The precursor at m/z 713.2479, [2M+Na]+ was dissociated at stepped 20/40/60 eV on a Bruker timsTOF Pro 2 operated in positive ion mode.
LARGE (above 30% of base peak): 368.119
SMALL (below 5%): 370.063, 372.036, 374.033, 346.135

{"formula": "C15H18F3N3O3"}
